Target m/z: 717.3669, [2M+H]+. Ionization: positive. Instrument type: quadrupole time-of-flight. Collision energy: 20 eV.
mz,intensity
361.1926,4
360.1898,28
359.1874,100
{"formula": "C22H22N4O", "rdbe": "14"}
